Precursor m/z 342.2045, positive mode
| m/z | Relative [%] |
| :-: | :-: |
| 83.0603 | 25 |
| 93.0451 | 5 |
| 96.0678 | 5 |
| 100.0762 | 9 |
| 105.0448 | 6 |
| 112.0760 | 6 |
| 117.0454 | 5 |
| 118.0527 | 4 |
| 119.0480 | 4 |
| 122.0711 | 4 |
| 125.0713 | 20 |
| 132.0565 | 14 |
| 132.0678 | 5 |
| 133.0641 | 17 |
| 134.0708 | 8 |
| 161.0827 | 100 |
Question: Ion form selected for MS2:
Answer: [M+H]+
Question: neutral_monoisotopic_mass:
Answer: 341.1964
Question: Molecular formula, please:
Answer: C17H23N7O
Question: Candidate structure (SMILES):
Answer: CN1CCOC(CNc2ccnc3c2cnn3C)C1c1cncn1C
Question: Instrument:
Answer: Bruker timsTOF Pro 2
Question: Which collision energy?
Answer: 60 eV
Question: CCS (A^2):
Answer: 178.1
